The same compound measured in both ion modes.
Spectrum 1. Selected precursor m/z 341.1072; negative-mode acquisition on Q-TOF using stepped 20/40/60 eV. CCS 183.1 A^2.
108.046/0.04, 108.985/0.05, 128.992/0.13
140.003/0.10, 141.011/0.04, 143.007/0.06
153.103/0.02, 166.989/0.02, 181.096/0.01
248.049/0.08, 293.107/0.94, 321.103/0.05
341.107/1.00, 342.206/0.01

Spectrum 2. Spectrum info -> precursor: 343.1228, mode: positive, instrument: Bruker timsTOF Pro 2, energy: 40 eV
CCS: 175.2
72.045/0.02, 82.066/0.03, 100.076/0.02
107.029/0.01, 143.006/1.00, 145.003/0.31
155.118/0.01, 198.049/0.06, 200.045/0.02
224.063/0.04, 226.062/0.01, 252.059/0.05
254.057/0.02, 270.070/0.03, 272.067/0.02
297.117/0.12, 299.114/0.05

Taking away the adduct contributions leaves 342.1145 from 341.1072 as [M-H]-; 342.1155 from 343.1228 as [M+H]+.
Q: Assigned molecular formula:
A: C16H20ClFN2O3
Q: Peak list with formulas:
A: from the [M+H]+ precursor, 297.117 C15H19ClFN2O+, 252.059 C13H12ClFNO+, 224.063 C12H12ClFN+, 198.049 C10H10ClFN+, 143.006 C7H5ClF+
Q: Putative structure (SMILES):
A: CN(C)C(=O)C1CCC(C(=O)O)N(Cc2ccc(Cl)cc2F)C1
